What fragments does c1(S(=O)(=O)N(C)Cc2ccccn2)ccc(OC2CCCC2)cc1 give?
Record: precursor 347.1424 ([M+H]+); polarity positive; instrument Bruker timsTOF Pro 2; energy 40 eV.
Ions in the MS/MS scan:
  92.050 / 24 C6H6N+
  93.034 / 61 C6H5O+
  93.057 / 14 C6H7N+
  94.065 / 6 C6H8N+
  109.029 / 31
  121.040 / 11
  121.077 / 31 C7H9N2+
  123.092 / 5 C7H11N2+
  141.001 / 7 C6H5O2S+
  156.996 / 100 C6H5O3S+
  159.012 / 6 C6H7O3S+
  185.039 / 26
